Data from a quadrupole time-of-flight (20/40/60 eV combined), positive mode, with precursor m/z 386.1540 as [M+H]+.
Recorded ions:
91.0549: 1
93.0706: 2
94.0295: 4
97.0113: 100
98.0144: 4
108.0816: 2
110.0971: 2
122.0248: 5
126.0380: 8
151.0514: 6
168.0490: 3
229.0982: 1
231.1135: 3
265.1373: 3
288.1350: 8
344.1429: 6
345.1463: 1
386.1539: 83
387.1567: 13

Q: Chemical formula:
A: C20H23N3O3S
Q: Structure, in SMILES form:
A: O=C(c1ncccc1O)N1CCC2(CC1)CC2N(Cc1ccsc1)C(C)=O
